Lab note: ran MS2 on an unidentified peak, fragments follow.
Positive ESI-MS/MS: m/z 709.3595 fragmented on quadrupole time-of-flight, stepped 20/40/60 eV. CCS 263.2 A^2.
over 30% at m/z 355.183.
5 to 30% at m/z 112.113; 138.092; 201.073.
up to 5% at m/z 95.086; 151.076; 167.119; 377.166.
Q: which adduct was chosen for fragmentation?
[2M+H]+
Monoisotopic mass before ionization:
354.1755
Precursor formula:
C36H49F4N4O6+
Note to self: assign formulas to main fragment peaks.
355.183 C18H25F2N2O3+; 201.073 C10H11F2O2+; 112.113 C7H14N+; 95.086 C7H11+
Elemental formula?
C18H24F2N2O3
Give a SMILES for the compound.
CCOc1cc(CNC(=O)N2CC3(CCCC3)C2)ccc1OC(F)F
